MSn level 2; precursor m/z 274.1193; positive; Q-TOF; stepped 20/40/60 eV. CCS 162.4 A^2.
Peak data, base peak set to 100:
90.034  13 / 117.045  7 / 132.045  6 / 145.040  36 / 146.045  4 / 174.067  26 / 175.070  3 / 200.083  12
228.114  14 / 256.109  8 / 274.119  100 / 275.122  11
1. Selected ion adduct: [M+H]+
2. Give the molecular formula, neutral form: C14H15N3O3
3. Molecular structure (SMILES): O=C(O)C1CCN(c2nc3ccccc3c(=O)[nH]2)CC1
